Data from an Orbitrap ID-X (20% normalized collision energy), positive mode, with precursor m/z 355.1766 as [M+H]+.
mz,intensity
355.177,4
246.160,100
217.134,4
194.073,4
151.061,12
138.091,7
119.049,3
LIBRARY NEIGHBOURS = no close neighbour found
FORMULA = C19H22N4O3
SMILES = C1CNCCC12CC2C(=O)Nc1ccc(NC(=O)c2cnoc2C)cc1
